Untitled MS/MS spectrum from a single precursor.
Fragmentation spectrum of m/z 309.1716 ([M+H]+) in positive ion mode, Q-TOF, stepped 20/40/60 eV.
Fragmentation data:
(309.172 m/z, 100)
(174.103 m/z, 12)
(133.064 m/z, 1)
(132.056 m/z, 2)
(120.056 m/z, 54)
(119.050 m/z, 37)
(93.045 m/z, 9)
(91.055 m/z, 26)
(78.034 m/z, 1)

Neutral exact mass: 308.1637. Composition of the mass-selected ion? C18H21N4O+. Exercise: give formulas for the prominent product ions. 120.056 C6H6N3+; 119.050 C8H7O+; 91.055 C7H7+. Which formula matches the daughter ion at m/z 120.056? C6H6N3+. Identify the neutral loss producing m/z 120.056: C12H15NO. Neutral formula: C18H20N4O. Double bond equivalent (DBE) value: 11. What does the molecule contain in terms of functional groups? amide, benzene ring, pyridine. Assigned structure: c1ccn2c(C(CCC)NC(=O)c3ccccc3C)nnc2c1.
